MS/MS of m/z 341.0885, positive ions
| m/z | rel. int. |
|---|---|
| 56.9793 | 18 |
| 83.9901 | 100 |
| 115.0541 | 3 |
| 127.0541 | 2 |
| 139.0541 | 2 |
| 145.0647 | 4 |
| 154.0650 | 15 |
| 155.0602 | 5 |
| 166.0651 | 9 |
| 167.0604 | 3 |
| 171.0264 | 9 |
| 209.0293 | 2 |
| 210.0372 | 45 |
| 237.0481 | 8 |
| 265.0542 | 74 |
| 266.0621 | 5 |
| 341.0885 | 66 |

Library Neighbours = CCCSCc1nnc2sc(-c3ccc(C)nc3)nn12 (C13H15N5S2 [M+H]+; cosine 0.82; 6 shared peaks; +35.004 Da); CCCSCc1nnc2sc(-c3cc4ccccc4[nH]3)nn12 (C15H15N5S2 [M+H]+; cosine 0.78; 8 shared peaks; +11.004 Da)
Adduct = [M+H]+
Formula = C17H16N4S2
Smiles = CCCSCc1nnc2sc(-c3cccc4ccccc34)nn12
Instrument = Orbitrap ID-X, MSn scans merged into one pseudo-MS2
Collision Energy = merged NCE 20/30/40/60
